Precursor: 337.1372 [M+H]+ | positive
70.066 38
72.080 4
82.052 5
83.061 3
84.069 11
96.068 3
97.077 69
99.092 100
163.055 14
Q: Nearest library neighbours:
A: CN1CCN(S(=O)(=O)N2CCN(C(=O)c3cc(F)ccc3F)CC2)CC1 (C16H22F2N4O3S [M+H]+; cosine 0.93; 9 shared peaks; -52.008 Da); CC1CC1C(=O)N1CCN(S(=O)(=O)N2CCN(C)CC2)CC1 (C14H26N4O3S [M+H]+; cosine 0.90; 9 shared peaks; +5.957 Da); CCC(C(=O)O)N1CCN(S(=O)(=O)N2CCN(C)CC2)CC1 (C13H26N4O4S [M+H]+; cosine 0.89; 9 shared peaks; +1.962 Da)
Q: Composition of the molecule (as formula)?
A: C12H24N4O3S2
Q: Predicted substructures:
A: amide, tertiary amine, sulfonamide, thioether, piperazine
Q: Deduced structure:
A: CSCC(=O)N1CCN(S(=O)(=O)N2CCN(C)CC2)CC1
Q: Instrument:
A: Bruker timsTOF Pro 2
Q: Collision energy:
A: 60 eV
Q: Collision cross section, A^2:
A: 166.8
